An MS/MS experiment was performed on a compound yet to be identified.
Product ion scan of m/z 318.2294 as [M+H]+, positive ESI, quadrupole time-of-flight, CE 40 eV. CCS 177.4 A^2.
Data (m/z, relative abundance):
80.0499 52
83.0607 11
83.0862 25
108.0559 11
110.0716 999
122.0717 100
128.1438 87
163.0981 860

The [M+H]+ assignment implies a neutral mass of 318.2294 - 1.0073 = 317.2221 Da.
Formula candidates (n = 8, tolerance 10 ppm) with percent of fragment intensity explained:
C17H27N5O +1.8 ppm, 100%
C15H32N3O2P -3.4 ppm, 95%
C16H31NO5 +6.0 ppm, 92%
Assigned: C17H27N5O; ppm error +1.8; rings + double bonds 7.
Given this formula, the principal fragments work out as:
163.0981 C8H11N4+, loss of C9H17NO
128.1438 C8H18N+, loss of C9H10N4O
122.0717 C6H8N3+, loss of C11H20N2O
110.0716 C5H8N3+, loss of C12H20N2O
80.0499 C5H6N+, loss of C12H22N4O
Substructures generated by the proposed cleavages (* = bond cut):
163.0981 *C(C)Nc1ccn(CCC#N)n1
128.1438 *N(CC)C1CCCCC1
122.0717 *c1ccn(CCC#N)n1
Formula C17H27N5O - structure CCN(C(=O)C(C)Nc1ccn(CCC#N)n1)C1CCCCC1.
